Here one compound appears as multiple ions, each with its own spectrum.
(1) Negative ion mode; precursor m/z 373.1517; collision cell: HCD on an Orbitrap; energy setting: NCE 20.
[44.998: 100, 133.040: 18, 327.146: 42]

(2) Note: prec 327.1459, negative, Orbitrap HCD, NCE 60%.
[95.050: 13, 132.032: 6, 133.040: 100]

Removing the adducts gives 328.1535 from 373.1517 as [M+HCOO]-; 328.1532 from 327.1459 as [M-H]-.
{"formula": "C17H20N4O3", "fragments": "from the [M-H]- precursor, 95.050 C6H7O-", "smiles": "C(Cn1cc(-c2ccco2)cn1)NC(=O)CCc1c(C)noc1C"}
